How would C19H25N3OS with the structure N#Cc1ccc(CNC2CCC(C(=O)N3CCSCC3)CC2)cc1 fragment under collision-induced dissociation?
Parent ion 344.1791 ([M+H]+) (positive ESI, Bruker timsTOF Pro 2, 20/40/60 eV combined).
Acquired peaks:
-----
- [79.056, 6]
- [81.071, 21]
- [89.040, 5]
- [104.054, 31]
- [116.050, 53]
- [212.111, 8]
- [241.135, 38]
- [344.181, 100]
-----
Ion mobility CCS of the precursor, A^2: 191.2
